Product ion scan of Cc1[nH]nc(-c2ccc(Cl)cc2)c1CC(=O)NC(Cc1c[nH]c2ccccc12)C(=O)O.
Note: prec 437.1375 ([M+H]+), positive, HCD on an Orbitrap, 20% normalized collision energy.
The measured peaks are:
#ProductMz	Intensity %
130.065	23
159.092	63
187.087	3
188.071	100
205.053	90
205.097	95
233.048	59
250.074	12
251.058	4
308.080	6
320.079	3
391.132	55
419.128	4
437.138	56
